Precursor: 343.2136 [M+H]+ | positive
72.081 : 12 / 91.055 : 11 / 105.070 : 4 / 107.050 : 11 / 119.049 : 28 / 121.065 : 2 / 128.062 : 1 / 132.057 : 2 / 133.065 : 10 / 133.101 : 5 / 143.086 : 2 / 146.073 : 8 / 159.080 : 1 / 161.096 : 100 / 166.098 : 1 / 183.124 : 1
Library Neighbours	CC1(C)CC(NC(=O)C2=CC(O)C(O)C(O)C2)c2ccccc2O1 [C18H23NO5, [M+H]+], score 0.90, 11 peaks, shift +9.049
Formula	C19H26N4O2
Fragments	161.096 C11H13O+, 146.073 C8H8N3+, 133.101 C10H13+, 133.065 C9H9O+, 119.049 C8H7O+, 107.050 C7H7O+, 91.055 C7H7+, 72.081 C4H10N+
Diagnostic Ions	91.055 = benzyl/tropylium
Smiles	CN(C)CCn1ccc(C(=O)NC2CC(C)(C)Oc3ccccc32)n1
Name	N-(2,2-dimethyl-3,4-dihydro-2H-1-benzopyran-4-yl)-1-[2-(dimethylamino)ethyl]-1H-pyrazole-3-carboxamide
Instrument	Bruker timsTOF Pro 2
Collision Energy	40 eV
Ccs	194.2
